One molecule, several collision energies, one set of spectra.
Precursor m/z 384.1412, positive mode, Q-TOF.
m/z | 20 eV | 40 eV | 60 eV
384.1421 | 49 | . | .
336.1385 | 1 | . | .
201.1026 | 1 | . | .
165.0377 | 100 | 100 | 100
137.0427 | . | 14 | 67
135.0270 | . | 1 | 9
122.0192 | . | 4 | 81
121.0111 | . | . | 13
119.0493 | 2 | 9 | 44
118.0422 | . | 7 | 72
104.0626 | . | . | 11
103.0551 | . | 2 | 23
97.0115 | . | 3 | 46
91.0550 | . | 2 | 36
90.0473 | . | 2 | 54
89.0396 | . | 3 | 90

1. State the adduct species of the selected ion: [M+H]+
2. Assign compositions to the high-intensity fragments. 165.0377 C9H9OS+, 137.0427 C8H9S+, 122.0192 C7H6S+, 121.0111 C7H5S+, 119.0493 C8H7O+, 118.0422 C3H8N3S+, 103.0551 C8H7+, 91.0550 C7H7+
3. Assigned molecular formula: C17H25N3O3S2
4. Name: 1-{3-[(methylsulfanyl)methyl]benzoyl}-4-(pyrrolidine-1-sulfonyl)piperazine
5. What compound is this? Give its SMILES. S(=O)(=O)(N1CCCC1)N1CCN(C(=O)c2cccc(CSC)c2)CC1
